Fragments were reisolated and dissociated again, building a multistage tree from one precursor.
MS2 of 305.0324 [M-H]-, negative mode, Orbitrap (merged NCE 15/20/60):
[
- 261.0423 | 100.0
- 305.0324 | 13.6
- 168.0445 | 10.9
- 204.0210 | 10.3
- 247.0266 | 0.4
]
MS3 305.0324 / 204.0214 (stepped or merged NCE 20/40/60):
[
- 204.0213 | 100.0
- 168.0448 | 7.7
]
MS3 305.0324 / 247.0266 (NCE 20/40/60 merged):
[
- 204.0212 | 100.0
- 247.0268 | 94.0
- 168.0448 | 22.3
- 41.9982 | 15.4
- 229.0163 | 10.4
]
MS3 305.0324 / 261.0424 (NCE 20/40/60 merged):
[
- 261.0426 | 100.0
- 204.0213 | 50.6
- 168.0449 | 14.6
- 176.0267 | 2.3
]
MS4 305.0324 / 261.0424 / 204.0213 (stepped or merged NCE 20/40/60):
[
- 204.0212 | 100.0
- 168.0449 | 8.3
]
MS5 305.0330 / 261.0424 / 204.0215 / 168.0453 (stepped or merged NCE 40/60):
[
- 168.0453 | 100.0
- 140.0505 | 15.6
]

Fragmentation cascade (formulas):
C14H10ClN2O4-, minus C3H3NO3 gives C11H7ClNO-
C14H10ClN2O4-, minus C2H2O2 gives C12H8ClN2O2-
C14H10ClN2O4-, minus CO2 gives C13H10ClN2O2-, minus C2H3NO gives C11H7ClNO-, minus ClH gives C11H6NO-
{"formula": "C14H11ClN2O4", "class": "Amino acids, peptides, and analogues", "smiles": "O=C(O)CNC(=O)c1ncc(-c2cccc(Cl)c2)cc1O", "name": "Vadadustat"}
